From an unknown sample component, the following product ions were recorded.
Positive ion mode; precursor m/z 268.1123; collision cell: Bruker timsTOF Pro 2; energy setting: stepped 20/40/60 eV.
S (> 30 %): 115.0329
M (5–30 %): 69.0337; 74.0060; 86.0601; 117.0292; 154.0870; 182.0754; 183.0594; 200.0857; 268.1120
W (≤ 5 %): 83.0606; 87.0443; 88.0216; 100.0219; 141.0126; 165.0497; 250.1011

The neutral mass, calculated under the [M+H]+ assumption, is 268.1123 - 1.0073 = 267.1050 Da.
Note: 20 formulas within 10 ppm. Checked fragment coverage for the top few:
C12H17N3O2S +3.3 ppm, 97%
C10H19FNO4P +5.4 ppm, 90%
C9H15F2N3O4 +7.3 ppm, 92%
Alternative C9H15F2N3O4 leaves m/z 165.0497 unexplained; C12H17N3O2S annotates it as C8H9N2S+.
Best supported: C12H17N3O2S, mass error +3.3 ppm, RDBE 6.
So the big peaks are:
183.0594 C8H11N2OS+, loss of C4H7NO
154.0870 C8H12NO2+, loss of C4H6N2S
115.0329 C4H7N2S+, loss of C8H11NO2
86.0601 C4H8NO+, loss of C8H10N2OS
69.0337 C4H5O+, loss of C8H13N3OS
Candidate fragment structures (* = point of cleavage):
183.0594 *CCCC(=O)Nc1cc(C)ns1
154.0870 *C(=O)CCCNC(=O)C1CC1
115.0329 *Nc1cc(C)ns1
86.0601 *NC(=O)C1CC1
The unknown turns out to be 4-(cyclopropylformamido)-N-(3-methyl-1,2-thiazol-5-yl)butanamide; its formula is C12H17N3O2S and its SMILES is C1(C(=O)NCCCC(=O)Nc2cc(C)ns2)CC1.
